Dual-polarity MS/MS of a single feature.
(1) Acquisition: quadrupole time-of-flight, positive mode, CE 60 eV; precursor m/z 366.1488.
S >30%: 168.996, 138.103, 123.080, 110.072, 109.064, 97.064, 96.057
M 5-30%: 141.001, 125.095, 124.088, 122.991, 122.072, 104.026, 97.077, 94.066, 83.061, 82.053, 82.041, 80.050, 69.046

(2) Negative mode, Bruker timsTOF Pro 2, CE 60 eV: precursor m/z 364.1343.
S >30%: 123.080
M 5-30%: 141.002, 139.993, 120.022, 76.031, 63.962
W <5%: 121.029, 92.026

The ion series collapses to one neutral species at 365.1415 from 366.1488 as [M+H]+, 365.1416 from 364.1343 as [M-H]-.
- Neutral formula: C17H23N3O4S
- Exercise: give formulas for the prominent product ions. from the [M-H]- precursor, 141.002 C6H5O2S-, 76.031 C6H4-, 63.962 O2S-
- Give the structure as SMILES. CC(C)Cn1ncc(NS(=O)(=O)c2cccc(C(=O)O)c2)c1C(C)C
